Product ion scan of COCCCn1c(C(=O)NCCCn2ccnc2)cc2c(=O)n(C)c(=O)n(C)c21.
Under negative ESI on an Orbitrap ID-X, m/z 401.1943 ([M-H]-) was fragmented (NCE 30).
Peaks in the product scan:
[
mz[178.0620]=35 "C8H8N3O2-"
mz[329.1056]=8
mz[329.1373]=100 "C15H17N6O3-"
mz[369.1685]=16 "C18H21N6O3-"
]
